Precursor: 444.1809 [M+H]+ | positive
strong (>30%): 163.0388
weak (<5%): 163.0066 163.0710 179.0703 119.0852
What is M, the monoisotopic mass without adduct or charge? 443.1733. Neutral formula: C27H25NO5. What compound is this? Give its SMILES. Cc1ccc(C)c(CN2C(=O)C(O)(CC(=O)c3ccc4c(c3)OCCO4)c3ccccc32)c1. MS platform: Orbitrap ID-X. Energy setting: 20% (normalized).
